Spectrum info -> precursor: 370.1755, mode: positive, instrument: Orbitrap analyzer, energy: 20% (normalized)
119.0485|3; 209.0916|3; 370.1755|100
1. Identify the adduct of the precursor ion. [M+H]+
2. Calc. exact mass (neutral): 369.1689
3. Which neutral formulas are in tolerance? C18H25F2N3OS (-1.1 ppm), C20H23N3O4 (-1.7 ppm), C11H22F3N9S (+3.1 ppm), C15H26F3N3O2S (-4.2 ppm); 34 CHNOPSFCl formulas within 5 ppm
4. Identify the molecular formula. C20H23N3O4
5. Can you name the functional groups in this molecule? amide; lactam; benzene ring; pyridine
6. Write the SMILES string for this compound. CCOc1cn2c(cc1=O)C(=O)N(CCNC(=O)c1ccccc1C)CC2
